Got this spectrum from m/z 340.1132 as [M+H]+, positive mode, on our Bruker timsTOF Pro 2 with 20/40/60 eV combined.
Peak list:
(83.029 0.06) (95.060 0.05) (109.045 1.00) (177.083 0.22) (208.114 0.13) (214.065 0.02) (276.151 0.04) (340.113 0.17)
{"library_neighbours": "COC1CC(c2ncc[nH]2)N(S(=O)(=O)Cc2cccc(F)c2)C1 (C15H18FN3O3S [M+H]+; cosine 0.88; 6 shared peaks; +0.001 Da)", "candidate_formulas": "C15H18FN3O3S (+1.9 ppm), C14H20ClF2NO4 (+3.0 ppm), C18H17N3O2S (+5.2 ppm), C11H18FN3O8 (-5.5 ppm), C9H19Cl2N9O (-9.0 ppm); 75 CHNOPSFCl formulas within 10 ppm", "formula": "C15H18FN3O3S", "precursor_ion": "C15H19FN3O3S+", "fragments": "109.045 C7H6F+; 95.060 C5H7N2+", "smiles": "COC1CC(c2ncc[nH]2)N(S(=O)(=O)Cc2ccc(F)cc2)C1"}
